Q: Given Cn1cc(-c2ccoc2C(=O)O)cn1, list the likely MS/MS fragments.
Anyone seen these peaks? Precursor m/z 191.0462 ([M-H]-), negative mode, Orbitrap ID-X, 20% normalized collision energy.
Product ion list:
191.047		5
147.057		58
120.046		100
117.035		20
105.022		3
41.003		6
